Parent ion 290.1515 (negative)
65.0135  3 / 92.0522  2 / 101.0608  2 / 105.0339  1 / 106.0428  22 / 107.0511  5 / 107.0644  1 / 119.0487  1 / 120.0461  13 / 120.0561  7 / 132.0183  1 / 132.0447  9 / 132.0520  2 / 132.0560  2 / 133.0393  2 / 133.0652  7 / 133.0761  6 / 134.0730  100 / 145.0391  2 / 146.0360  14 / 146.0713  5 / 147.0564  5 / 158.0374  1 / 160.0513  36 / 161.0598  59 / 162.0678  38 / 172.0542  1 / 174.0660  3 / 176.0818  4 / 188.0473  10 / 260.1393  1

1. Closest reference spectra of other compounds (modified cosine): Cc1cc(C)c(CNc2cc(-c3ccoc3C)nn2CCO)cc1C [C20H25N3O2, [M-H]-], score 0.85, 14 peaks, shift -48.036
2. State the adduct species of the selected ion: [M-H]-
3. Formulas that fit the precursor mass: C15H21N3O3 (+1.7 ppm), C13H26NO4P (-4.0 ppm), C8H18FN9O2 (+7.0 ppm), C15H24ClF2N (+7.7 ppm), C12H25N3O3S (-9.9 ppm); 14 CHNOPSFCl formulas within 10 ppm
4. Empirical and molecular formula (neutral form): C15H21N3O3
5. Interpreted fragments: 162.0678 C8H8N3O-, 160.0513 C8H6N3O-, 134.0730 C7H8N3-
6. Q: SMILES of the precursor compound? Cc1occc1-c1cc(NC(=O)CC(C)C)n(CCO)n1
7. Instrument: Bruker timsTOF Pro 2
8. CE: 60 eV
9. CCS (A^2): 176.1
